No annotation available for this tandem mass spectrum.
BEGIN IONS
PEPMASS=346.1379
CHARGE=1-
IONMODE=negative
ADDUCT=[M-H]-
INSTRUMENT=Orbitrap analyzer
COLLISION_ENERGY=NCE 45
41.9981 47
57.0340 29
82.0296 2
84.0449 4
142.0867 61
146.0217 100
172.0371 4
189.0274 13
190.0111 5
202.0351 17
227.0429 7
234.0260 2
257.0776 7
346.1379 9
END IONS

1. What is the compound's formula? C15H20F3N3O3
2. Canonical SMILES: CC1COCC(CO)(CNC(=O)c2ccnc(C(F)(F)F)c2)N1C
